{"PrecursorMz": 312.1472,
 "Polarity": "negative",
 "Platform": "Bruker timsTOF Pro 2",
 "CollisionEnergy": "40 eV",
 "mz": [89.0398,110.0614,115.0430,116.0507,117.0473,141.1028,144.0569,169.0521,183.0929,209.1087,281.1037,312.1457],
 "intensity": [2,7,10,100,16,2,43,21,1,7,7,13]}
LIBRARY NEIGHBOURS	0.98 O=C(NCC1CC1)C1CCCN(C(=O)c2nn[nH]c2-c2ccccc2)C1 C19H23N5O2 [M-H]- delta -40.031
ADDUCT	[M-H]-
NEUTRAL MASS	313.1539
FORMULA	C16H19N5O2
FRAGMENTS	281.1037 C15H13N4O2-; 169.0521 C9H5N4-; 144.0569 C8H6N3-
SMILES	CNC(=O)C1CCCN(C(=O)c2nn[nH]c2-c2ccccc2)C1
